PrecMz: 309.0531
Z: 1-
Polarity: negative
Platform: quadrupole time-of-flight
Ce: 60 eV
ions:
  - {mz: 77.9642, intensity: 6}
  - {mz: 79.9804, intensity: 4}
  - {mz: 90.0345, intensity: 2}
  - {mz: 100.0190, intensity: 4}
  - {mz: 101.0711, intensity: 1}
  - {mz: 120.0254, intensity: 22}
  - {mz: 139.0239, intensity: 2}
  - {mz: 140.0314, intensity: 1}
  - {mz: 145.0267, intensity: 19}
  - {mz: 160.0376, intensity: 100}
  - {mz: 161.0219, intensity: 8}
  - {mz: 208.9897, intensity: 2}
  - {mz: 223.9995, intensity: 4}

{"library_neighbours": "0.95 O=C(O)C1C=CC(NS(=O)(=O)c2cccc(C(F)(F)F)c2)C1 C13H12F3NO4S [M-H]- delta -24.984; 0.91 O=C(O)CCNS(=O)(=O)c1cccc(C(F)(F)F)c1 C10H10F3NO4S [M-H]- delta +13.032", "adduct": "[M-H]-", "candidate_formulas": "C13H17ClF2O2S (-0.7 ppm), C11H13F3N2O3S (+1.5 ppm), C10H12F2N2O7 (-2.8 ppm), C8H15ClN6O3S (-3.6 ppm), C7H16ClFN2O8 (+7.9 ppm); 78 CHNOPSFCl formulas within 10 ppm", "formula": "C11H13F3N2O3S", "groups": "amide, sulfonamide, benzene ring, trifluoromethyl", "name": "N-{2-[3-(trifluoromethyl)benzenesulfonamido]ethyl}acetamide", "smiles": "CC(=O)NCCNS(=O)(=O)c1cccc(C(F)(F)F)c1"}
